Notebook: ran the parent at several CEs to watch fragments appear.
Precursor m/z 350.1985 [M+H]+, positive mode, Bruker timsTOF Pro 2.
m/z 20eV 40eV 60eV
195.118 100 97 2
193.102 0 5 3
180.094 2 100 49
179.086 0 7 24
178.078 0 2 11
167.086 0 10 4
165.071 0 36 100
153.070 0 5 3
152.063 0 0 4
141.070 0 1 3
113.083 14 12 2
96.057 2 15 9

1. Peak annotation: 195.118 C15H15+, 180.094 C14H12+, 179.086 C14H11+, 178.078 C14H10+, 113.083 C4H9N4+, 96.057 C4H6N3+
2. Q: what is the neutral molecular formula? C20H23N5O
3. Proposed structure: Cc1n[nH]c(CNC(=O)NC(c2ccccc2C)c2ccccc2C)n1
